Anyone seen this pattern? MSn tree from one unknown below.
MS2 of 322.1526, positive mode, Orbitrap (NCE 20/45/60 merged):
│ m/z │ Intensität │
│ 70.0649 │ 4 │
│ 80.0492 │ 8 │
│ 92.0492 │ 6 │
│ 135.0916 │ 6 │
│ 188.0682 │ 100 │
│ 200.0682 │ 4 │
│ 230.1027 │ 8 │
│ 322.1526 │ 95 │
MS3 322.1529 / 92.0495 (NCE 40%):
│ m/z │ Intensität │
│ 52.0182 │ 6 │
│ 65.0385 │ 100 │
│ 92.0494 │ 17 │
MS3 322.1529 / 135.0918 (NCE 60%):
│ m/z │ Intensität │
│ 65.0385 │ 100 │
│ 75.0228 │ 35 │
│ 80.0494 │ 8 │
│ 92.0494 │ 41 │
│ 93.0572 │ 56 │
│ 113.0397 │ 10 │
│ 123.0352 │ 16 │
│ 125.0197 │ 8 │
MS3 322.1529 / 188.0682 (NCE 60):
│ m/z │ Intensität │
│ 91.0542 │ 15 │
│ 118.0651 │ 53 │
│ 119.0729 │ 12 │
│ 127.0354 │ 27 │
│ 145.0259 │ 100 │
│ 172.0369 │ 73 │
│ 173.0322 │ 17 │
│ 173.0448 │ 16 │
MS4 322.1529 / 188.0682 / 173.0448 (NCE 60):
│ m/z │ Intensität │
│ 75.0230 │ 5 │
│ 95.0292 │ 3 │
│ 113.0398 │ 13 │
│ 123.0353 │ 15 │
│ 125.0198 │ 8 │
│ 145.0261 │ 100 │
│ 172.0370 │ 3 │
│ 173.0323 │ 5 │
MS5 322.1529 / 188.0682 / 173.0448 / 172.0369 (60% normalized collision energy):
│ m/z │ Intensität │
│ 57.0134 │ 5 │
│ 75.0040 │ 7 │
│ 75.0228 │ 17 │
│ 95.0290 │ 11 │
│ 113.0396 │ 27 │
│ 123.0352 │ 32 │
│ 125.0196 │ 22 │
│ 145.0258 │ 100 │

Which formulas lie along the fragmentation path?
C17H19F3N3+, minus C11H13F3N2 gives C6H6N+
C17H19F3N3+, minus C9H8F3N gives C8H11N2+
C17H19F3N3+, minus C8H10N2 gives C9H9F3N+, minus CH3 gives C8H6F3N+, minus H gives C8H5F3N+
{"adduct": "[M+H]+", "formula": "C17H18F3N3", "smiles": "FC(F)(F)c1cccc(N2CCN(Cc3ccncc3)CC2)c1"}
